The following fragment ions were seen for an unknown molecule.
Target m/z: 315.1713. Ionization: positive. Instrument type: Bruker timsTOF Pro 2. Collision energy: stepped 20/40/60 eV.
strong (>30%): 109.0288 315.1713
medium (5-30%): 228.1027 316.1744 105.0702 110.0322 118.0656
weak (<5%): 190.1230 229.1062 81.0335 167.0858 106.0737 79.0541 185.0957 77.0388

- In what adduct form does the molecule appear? [M+H]+
- Candidate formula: C18H22N2O3
- Enter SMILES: c1(C)ccoc1C(=O)NCc1ccccc1CN1CCOCC1
